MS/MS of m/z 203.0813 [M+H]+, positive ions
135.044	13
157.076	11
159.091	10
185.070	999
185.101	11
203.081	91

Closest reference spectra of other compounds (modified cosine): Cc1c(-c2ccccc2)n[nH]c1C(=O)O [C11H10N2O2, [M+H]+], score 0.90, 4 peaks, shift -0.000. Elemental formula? C11H10N2O2. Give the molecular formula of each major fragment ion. 185.070 C11H9N2O+. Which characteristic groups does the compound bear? carboxylic acid, benzene ring, pyrazole. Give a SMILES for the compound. Cc1ccn(-c2ccccc2C(=O)O)n1. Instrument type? Orbitrap ID-X. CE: 20% (normalized).
